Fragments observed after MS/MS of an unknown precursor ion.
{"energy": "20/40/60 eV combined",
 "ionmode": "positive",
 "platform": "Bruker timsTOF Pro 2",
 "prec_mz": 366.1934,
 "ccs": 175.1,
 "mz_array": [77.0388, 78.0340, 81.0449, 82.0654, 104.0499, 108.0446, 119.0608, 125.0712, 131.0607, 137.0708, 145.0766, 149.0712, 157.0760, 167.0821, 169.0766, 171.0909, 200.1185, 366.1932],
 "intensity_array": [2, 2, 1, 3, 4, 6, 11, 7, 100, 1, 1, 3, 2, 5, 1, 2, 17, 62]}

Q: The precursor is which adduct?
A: [M+H]+
Q: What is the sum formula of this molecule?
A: C20H23N5O2
Q: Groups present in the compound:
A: amide; tertiary amine; pyridine; pyrrolidine; imidazole
Q: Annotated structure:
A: CC(=O)NCc1cc(OC2CCN(Cc3cccc4nccn34)C2)ccn1
